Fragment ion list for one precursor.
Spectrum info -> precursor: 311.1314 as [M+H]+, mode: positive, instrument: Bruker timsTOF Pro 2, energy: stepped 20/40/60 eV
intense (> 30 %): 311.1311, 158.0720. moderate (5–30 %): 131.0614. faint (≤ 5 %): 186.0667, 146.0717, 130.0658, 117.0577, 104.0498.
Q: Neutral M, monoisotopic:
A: 310.1230
Q: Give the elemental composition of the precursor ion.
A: C17H16FN4O+
Q: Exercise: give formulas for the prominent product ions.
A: 186.0667 C10H8N3O+; 146.0717 C8H8N3+
Q: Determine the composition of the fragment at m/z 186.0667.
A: C10H8N3O+
Q: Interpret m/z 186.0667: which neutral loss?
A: C7H8FN
Q: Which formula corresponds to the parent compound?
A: C17H15FN4O
Q: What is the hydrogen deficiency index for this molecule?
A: 12
Q: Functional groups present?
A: amide; benzene ring; pyridine; pyrazole; aryl fluoride
Q: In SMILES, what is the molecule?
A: Cc1ccc(NC(=O)Cn2nccc2-c2ccncc2)cc1F
